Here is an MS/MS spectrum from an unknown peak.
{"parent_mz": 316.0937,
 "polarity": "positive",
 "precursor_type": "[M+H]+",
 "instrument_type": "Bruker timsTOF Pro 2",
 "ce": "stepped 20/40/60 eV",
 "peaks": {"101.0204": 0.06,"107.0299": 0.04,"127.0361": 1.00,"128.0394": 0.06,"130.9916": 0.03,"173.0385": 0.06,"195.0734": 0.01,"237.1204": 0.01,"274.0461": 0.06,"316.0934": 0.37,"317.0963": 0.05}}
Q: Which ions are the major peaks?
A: 274.0461 C10H10F2N3O2S+; 173.0385 C6H9N2O2S+; 127.0361 C7H5F2+
Q: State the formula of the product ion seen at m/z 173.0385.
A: C6H9N2O2S+
Q: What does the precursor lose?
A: C3H6 (propene) to 274.0461
Q: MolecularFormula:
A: C13H15F2N3O2S
Q: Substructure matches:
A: sulfonamide, benzene ring, imidazole, aryl fluoride
Q: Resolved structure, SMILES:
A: CC(C)n1cnc(S(=O)(=O)NCc2cc(F)ccc2F)c1
